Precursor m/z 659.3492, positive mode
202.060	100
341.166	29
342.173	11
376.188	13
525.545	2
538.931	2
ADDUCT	[2M+Na]+
FORMULA	C15H22N6O2
RDBE	8
GROUPS	amide
SMILES	Cc1nnc(Cn2nnc(C(=O)NC(C)C3CCCC3)c2C)o1
INSTRUMENT	Bruker timsTOF Pro 2
COLLISION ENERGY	60 eV
CCS	249.6
